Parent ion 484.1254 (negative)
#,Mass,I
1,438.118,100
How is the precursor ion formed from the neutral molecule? [M+HCOO]-. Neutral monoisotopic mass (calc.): 439.1274. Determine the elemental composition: C21H21ClF3N3O2. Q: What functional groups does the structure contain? amide, tertiary amine, benzene ring, pyrrolidine, trifluoromethyl, aryl chloride. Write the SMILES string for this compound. O=C(CNC(=O)c1cccc(C(F)(F)F)c1)NC1CCN(Cc2ccc(Cl)cc2)C1. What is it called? CCR2 antagonist 4. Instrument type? Orbitrap ID-X. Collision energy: NCE 15%.
